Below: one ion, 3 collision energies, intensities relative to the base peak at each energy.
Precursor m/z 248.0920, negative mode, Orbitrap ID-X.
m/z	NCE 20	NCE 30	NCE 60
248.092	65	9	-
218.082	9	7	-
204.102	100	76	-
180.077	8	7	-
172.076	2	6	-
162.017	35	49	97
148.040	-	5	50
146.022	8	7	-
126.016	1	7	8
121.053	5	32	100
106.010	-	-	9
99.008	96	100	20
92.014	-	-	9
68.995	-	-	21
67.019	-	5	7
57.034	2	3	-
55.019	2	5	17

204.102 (C12H14NO2-) rules the low-energy spectrum, and 121.053 (C7H7NO-) rules the high-energy one.
Adduct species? [M-H]-
Give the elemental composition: C13H15NO4
Propose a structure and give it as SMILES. COc1ccc(C)cc1N1CC(C(=O)O)CC1=O
